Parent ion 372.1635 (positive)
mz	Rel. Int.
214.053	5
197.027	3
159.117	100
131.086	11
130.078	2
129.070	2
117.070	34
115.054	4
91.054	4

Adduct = [M+H]+
Candidate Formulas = C21H25NO3S (+1.9 ppm), C14H28ClFN3O3P (+5.8 ppm), C12H25N3O10 (+6.0 ppm), C13H22ClN9O2 (-6.1 ppm); 71 CHNOPSFCl formulas within 10 ppm
Formula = C21H25NO3S
Fragments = 214.053 C9H12NO3S+, 159.117 C12H15+, 131.086 C10H11+, 117.070 C9H9+, 115.054 C9H7+, 91.054 C7H7+
Rdbe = 10
Smiles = Cc1ccc(C(=O)NC(C)c2ccc3c(c2)CCCC3)cc1S(C)(=O)=O
Instrument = Bruker timsTOF Pro 2
Collision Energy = 20/40/60 eV combined
Ccs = 198.7
